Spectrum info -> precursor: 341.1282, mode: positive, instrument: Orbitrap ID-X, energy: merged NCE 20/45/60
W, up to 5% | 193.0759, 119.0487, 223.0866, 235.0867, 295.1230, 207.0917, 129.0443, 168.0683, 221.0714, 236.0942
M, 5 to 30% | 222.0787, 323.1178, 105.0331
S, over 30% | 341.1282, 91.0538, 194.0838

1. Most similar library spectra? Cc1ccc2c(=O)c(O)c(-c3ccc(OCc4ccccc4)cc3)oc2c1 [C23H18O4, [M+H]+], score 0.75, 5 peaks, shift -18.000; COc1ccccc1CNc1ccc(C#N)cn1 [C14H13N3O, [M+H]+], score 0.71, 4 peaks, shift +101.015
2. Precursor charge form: [M+H]+
3. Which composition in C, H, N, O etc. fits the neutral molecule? C22H16N2O2
4. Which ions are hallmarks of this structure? 105.0331 = benzoyl
5. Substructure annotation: ketone; benzene ring
6. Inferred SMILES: O=C(COc1cccc(-c2cnc3ccccc3n2)c1)c1ccccc1
